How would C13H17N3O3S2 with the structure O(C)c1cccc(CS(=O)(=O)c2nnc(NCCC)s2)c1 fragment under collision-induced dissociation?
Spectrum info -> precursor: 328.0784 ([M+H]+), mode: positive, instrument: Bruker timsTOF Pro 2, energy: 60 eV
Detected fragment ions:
91.055, int 100 | 121.065, int 72 | 78.046, int 31 | 77.038, int 27 | 106.041, int 14 |
65.039, int 9 | 75.001, int 3 | 105.033, int 2
